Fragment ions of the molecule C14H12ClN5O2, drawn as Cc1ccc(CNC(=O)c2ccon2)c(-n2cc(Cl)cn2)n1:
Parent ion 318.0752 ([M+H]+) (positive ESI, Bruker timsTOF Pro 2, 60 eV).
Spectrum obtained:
89.0388:20[C7H5+] 116.0498:54 142.0527:16[C9H6N2+] 143.0608:50[C9H7N2+] 144.0676:27 145.0757:20 170.0717:100[C10H8N3+] 179.0376:22
CCS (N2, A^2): 170.4
